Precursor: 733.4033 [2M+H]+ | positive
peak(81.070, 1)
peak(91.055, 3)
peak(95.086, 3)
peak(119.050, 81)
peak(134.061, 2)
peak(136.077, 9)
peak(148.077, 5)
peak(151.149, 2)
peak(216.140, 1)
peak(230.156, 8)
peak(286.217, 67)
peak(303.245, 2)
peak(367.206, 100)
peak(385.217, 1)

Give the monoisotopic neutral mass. 366.1977. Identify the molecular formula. C19H30N2O3S. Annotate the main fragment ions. 286.217 C19H28NO+; 230.156 C15H20NO+; 148.077 C9H10NO+; 136.077 C8H10NO+; 119.050 C8H7O+. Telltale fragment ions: 91.055 = benzyl/tropylium. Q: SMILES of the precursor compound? CC(C)(C)C1CCC(CNC(=O)c2cccc(CS(N)(=O)=O)c2)CC1. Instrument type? Bruker timsTOF Pro 2. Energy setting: 60 eV. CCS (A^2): 281.4.
